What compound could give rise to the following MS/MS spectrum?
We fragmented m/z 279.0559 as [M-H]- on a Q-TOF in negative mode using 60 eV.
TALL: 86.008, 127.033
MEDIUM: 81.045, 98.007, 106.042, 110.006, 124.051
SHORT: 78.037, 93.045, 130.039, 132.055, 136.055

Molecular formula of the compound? C11H12N4O3S
Give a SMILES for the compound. s1cc(C(=O)O)nc1CCNC(=O)c1cc(C)[nH]n1
Proposed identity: 2-{2-[(5-methyl-1H-pyrazol-3-yl)formamido]ethyl}-1,3-thiazole-4-carboxylic acid
